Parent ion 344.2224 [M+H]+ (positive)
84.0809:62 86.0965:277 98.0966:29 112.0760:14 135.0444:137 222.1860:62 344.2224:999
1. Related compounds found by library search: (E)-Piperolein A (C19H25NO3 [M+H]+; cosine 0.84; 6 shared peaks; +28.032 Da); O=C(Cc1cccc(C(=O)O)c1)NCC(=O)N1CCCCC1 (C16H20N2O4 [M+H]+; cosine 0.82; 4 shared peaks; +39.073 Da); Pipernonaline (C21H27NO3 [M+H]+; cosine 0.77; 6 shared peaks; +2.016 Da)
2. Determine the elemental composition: C21H29NO3
3. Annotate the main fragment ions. 222.1860 C14H24NO+, 135.0444 C8H7O2+, 86.0965 C5H12N+, 84.0809 C5H10N+
4. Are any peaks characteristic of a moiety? 84.0809 = tetrahydropyridinium (piperidine type)
5. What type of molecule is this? Organoheterocyclic compounds > Benzodioxoles
6. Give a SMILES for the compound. O=C(CCCCCCC=Cc1ccc2c(c1)OCO2)N1CCCCC1
7. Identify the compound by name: Piperoleine B
8. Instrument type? Orbitrap ID-X
9. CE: NCE 20%
